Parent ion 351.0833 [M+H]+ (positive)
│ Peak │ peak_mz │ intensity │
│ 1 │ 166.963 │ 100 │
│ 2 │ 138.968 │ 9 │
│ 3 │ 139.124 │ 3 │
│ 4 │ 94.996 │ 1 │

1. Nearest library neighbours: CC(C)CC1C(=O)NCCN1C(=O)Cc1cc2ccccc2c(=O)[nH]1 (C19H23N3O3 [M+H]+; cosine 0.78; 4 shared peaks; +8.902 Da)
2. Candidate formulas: C16H18N2O3S2 (+0.4 ppm), C14H19ClO8 (-2.3 ppm), C17H11FN6S (+2.9 ppm), C14H15FN6S2 (-6.7 ppm); 125 CHNOPSFCl formulas within 10 ppm
3. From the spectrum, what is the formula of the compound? C16H18N2O3S2
4. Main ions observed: 166.963 C7H3OS2+, 138.968 C6H3S2+
5. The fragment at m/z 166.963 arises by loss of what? C9H16N2O2
6. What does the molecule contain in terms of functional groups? carboxylic acid, amide, tertiary amine, piperazine, thiophene
7. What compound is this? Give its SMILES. O=C(O)C(C1CC1)N1CCN(C(=O)c2cc3sccc3s2)CC1
8. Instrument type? Bruker timsTOF Pro 2
9. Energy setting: 40 eV
10. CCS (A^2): 185.7
